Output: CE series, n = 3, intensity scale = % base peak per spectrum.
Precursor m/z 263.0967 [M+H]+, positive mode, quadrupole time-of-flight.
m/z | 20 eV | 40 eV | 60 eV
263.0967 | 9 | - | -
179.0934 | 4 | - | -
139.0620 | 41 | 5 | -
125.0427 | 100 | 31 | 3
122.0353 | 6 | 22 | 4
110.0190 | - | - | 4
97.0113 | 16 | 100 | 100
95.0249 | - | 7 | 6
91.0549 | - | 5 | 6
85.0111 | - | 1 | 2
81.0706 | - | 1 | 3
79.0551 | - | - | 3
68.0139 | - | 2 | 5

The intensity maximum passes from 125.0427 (C7H9S+) at low energy to 97.0113 (C5H5S+) at high energy.
formula	C12H14N4OS
smiles	CCC(NC(=O)c1cncnc1N)c1cccs1
